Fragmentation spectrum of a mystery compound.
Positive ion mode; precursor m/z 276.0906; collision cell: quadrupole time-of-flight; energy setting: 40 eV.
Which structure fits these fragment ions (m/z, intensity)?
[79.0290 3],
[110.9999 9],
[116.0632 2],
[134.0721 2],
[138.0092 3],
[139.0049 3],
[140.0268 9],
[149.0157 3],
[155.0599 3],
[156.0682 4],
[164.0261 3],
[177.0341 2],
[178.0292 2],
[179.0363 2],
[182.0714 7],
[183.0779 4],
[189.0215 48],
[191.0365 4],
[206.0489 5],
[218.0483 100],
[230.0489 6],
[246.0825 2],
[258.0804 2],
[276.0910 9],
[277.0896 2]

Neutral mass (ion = [M+H]+): 276.0906 - 1.0073 = 275.0833 Da.
We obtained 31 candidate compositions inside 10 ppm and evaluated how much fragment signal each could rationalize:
C14H14ClN3O +2.8 ppm, 97%
C13H14N3O2P +3.5 ppm, 97%
C12H10FN5O2 +5.3 ppm, 96%
C7H11ClFN9 +8.5 ppm, 95%
C15H9N5O +9.5 ppm, 94%
The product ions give C14H14ClN3O and C13H14N3O2P the same support; formula: C14H14ClN3O (+2.8 ppm, RDBE 9).
With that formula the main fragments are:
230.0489 C12H9ClN3+, loss of C2H6O
218.0483 C11H9ClN3+, loss of C3H6O
206.0489 C10H9ClN3+, loss of C4H6O
191.0365 C10H8ClN2+, loss of C4H7NO
189.0215 C10H6ClN2+, loss of C4H9NO
182.0714 C11H8N3+, loss of C3H7ClO
156.0682 C10H8N2+, loss of C4H7ClNO
155.0599 C10H7N2+, loss of C4H8ClNO
110.9999 C6H4Cl+, loss of C8H11N3O
Fragment-to-structure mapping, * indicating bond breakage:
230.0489 *CN(C*)c1ccc(-c2ccccc2Cl)nn1
206.0489 *N(*)c1ccc(-c2ccccc2Cl)nn1
191.0365 *c1ccc(-c2ccccc2Cl)nn1
189.0215 *c1ccc(-c2ccccc2Cl)nn1
Formula C14H14ClN3O - structure OCC1CN(c2ccc(-c3ccccc3Cl)nn2)C1.
